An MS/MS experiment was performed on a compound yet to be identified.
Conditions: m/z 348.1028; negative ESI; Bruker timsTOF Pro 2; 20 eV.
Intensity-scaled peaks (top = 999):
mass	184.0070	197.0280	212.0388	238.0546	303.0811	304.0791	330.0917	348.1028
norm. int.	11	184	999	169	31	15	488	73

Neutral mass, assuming [M-H]-: 348.1028 + 1.0073 = 349.1101 Da.
Formula: C16H19N3O4S, +1.3 ppm, RDBE 9 (one of 85 candidates at 10 ppm).
Annotated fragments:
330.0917 C16H16N3O3S-, loss of water (H2O)
303.0811 C15H15N2O3S-, loss of CH3NO
238.0546 C11H12NO3S-, loss of C5H6N2O
212.0388 C9H10NO3S-, loss of C7H8N2O
197.0280 C9H9O3S-, loss of C7H9N3O
Output: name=N-[(1S,2R,3R)-3-hydroxy-2-(1H-pyrazol-1-yl)cyclobutyl]-3,4-dihydro-2H-1-benzopyran-6-sulfonamide; formula=C16H19N3O4S; smiles=C1C(O)C(n2cccn2)C1NS(=O)(=O)c1ccc2c(c1)CCCO2
